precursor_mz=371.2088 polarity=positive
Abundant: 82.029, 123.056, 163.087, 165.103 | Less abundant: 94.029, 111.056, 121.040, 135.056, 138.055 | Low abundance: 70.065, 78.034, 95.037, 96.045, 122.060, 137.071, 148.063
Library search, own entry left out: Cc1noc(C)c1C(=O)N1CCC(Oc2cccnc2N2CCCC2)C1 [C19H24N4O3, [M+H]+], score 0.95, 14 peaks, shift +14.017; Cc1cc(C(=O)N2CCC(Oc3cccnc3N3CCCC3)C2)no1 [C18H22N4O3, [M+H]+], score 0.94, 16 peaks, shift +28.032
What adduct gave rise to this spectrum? [M+H]+
Which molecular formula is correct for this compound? C20H26N4O3
Diagnostic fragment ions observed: 70.065 = pyrrolinium (proline/pyrrolidine immonium)
Output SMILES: CCc1onc(C)c1C(=O)N1CCC(Oc2cccnc2N2CCCC2)C1
MS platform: Bruker timsTOF Pro 2
Energy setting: 60 eV
Collision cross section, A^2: 187.5
